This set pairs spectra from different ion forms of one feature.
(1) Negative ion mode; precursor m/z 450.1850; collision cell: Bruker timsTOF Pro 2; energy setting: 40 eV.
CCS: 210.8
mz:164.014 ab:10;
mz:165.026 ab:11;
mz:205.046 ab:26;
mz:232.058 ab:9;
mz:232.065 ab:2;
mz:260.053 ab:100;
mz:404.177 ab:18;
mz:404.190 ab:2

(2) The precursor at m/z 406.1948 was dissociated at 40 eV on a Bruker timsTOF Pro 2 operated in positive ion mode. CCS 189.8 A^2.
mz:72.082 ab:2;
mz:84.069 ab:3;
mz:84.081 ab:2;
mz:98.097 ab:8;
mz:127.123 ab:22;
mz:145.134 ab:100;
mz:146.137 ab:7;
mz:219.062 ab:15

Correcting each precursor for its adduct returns 405.1868 from 450.1850 as [M+HCOO]-; 405.1875 from 406.1948 as [M+H]+.
1. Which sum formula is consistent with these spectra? C21H25F2N3O3
2. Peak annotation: from the [M+HCOO]- precursor, 404.177 C21H24F2N3O3-; 260.053 C14H8F2NO2-; 232.058 C13H8F2NO-
3. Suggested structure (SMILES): CC(O)CN1CCN(C(=O)NCc2ccc(Oc3ccccc3F)c(F)c2)CC1
